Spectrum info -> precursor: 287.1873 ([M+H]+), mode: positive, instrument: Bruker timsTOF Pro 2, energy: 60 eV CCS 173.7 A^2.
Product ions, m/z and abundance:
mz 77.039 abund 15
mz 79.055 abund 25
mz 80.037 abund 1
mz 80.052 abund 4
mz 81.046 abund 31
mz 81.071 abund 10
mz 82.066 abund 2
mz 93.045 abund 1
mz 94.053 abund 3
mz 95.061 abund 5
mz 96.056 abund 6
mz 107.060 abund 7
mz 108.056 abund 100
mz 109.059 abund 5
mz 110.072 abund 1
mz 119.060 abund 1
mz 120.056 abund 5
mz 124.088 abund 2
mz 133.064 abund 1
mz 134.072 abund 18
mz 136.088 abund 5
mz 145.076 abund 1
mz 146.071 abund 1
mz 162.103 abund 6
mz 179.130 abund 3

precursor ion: C16H23N4O+
fragments: 162.103 C9H12N3+; 134.072 C7H8N3+; 108.056 C5H6N3+; 107.060 C6H7N2+; 81.071 C6H9+; 81.046 C4H5N2+; 79.055 C6H7+; 77.039 C6H5+
formula: C16H22N4O
groups: amide; aniline nitrogen; piperidine
smiles: C1(C2CC2C(=O)NC2CCN(c3cccnn3)CC2)CC1
